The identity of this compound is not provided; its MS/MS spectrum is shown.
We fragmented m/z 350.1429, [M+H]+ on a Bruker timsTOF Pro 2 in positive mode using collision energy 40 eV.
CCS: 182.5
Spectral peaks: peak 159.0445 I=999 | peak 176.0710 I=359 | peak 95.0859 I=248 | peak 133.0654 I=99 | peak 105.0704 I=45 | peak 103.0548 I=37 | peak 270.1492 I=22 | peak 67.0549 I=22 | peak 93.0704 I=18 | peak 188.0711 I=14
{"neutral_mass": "349.1348", "precursor_ion": "C18H24NO4S+", "formula": "C18H23NO4S", "smiles": "Cc1cccc2oc(C(=O)NCC3(S(C)(=O)=O)CCCCC3)cc12"}
